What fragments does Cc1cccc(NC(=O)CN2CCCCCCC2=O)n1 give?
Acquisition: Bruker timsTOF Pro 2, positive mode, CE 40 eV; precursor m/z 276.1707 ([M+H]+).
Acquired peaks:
81.0697 5 C6H9+
83.0855 7 C6H11+
92.0493 7 C6H6N+
95.0856 8 C7H11+
96.0809 16 C6H10N+
109.0761 45 C6H9N2+
112.1124 100 C7H14N+
122.0965 5 C8H12N+
140.1074 99 C8H14NO+
168.1023 29 C9H14NO2+
